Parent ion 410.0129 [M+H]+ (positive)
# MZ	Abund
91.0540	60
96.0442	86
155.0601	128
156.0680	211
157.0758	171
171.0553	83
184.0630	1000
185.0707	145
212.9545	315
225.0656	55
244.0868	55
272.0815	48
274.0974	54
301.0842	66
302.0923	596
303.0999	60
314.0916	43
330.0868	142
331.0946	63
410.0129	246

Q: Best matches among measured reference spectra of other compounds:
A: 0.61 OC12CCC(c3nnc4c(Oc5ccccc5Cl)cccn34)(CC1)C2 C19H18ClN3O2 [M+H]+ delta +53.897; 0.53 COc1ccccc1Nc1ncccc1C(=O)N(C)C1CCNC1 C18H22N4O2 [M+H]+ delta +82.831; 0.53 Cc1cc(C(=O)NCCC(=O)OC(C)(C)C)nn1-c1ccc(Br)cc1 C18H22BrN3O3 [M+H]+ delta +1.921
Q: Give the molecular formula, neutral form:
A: C19H12BrN3O3
Q: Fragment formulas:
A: 302.0923 C18H12N3O2+; 185.0707 C11H9N2O+; 184.0630 C11H8N2O+; 157.0758 C10H9N2+; 156.0680 C10H8N2+
Q: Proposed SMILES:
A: Brc1cc2c(cc1C=Nc1c(-c3ccco3)nc3ccccn13)OCO2
Q: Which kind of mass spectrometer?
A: Orbitrap ID-X
Q: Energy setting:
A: NCE 45%
